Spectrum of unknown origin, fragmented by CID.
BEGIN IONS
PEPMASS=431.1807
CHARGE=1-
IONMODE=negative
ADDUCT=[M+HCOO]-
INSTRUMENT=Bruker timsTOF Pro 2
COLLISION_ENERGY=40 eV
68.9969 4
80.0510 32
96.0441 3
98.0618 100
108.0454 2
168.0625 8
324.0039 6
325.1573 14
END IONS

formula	C19H25F3N2O3
smiles	CC1C(C(F)(F)F)OCCN1C(=O)NCC1(c2ccccc2)CCOCC1
name	3-methyl-N-[(4-phenyloxan-4-yl)methyl]-2-(trifluoromethyl)morpholine-4-carboxamide
